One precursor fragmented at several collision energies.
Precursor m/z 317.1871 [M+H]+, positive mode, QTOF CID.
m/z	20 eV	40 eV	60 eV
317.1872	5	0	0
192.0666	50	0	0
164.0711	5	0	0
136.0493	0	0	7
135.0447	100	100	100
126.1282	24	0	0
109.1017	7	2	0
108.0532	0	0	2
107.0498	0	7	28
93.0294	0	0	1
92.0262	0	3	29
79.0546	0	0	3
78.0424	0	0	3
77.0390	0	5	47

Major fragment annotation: 192.0666 C10H10NO3+; 135.0447 C8H7O2+; 126.1282 C8H16N+; 107.0498 C7H7O+; 92.0262 C6H4O+; 77.0390 C6H5+
State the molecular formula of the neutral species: C18H24N2O3
Deduced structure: COc1ccc(C(=O)NCC(=O)NCCC2=CCCCC2)cc1
